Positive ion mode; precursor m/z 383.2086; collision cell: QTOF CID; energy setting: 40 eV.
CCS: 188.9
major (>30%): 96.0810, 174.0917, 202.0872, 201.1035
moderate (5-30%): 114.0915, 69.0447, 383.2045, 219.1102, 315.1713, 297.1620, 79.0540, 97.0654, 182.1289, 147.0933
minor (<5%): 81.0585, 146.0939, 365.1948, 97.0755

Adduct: [M+H]+
Formula: C21H26N4O3
Smiles: C1C(Cn2ccnc2)CC(O)C1NC(=O)Cc1cccc(N2CCCC2=O)c1
Name: rac-N-[(1R,2R)-2-hydroxy-4-[(1H-imidazol-1-yl)methyl]cyclopentyl]-2-[3-(2-oxopyrrolidin-1-yl)phenyl]acetamide
